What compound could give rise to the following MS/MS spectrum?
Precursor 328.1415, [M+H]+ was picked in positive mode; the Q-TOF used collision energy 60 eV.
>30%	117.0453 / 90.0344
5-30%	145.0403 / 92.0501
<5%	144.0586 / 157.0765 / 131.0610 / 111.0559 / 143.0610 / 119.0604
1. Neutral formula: C16H17N5O3
2. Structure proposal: Cn1cc(OC2COCC2NC(=O)c2ncc3ccccn23)cn1
